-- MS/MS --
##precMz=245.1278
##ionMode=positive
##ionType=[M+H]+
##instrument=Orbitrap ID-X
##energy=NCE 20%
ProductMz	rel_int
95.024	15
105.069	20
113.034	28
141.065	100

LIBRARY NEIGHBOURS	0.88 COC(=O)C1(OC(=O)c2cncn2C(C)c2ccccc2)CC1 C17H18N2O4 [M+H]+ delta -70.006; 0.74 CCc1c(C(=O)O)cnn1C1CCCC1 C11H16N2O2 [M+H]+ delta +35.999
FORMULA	C14H16N2O2
NAME	Etomidate
SMILES	CCOC(=O)c1cncn1C(C)c1ccccc1
